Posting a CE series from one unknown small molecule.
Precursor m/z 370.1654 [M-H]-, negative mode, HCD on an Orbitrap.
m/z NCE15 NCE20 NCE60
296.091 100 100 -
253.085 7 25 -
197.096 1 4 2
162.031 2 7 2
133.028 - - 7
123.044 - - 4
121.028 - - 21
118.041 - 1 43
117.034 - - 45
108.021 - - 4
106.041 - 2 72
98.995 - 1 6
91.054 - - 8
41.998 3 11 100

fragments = 253.085 C16H13O3-; 118.041 C8H6O-; 117.034 C8H5O-; 106.041 C7H6O-; 41.998 CNO-
formula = C21H25NO5
class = Carboxylic acids and derivatives / Amino acids, peptides, and analogues
smiles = c1ccc(COc2ccc(CC(NC(=O)OC(C)(C)C)C(=O)O)cc2)cc1
name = Boc-Tyr(Bzl)-OH
